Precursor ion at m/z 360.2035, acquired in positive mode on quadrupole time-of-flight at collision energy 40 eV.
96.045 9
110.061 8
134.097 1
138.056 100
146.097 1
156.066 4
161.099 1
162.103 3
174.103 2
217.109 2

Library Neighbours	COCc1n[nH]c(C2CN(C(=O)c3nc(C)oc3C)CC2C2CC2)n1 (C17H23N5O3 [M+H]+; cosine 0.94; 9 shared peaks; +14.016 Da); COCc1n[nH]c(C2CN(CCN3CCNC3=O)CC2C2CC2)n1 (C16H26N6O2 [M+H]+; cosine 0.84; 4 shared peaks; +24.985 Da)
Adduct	[M+H]+
Neutral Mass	359.1957
Candidate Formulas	C18H25N5O3 (+1.3 ppm), C12H26N9O2P (+4.2 ppm), C15H29N5O3S (-8.0 ppm); 40 CHNOPSFCl formulas within 10 ppm
Formula	C18H25N5O3
Fragments	138.056 C7H8NO2+, 110.061 C6H8NO+, 96.045 C5H6NO+
Groups	amide, methoxy, pyrrolidine
Smiles	CCc1nc(C(=O)N2CC(c3nc(COC)n[nH]3)C(C3CC3)C2)c(C)o1
